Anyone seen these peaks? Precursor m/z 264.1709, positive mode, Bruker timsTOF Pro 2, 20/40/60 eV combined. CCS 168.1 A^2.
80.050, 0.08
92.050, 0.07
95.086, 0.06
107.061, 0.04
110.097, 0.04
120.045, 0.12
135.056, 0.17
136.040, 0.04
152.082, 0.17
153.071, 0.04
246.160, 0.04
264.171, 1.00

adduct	[M+H]+
formula	C14H21N3O2
precursor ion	C14H22N3O2+
fragments	152.082 C7H10N3O+, 135.056 C7H7N2O+, 120.045 C7H6NO+, 92.050 C6H6N+, 80.050 C5H6N+
groups	amide, alcohol, primary amine, pyridine
smiles	NCc1cc(C(=O)NC2CCCCC2CO)ccn1
